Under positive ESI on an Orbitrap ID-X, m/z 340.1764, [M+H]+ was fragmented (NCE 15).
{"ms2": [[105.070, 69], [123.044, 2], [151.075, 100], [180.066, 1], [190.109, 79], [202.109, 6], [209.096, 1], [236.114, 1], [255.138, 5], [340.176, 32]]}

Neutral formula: C18H21N5O2. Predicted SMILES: CCOc1cccc(CNc2nn[nH]n2)c1OCc1ccc(C)cc1.
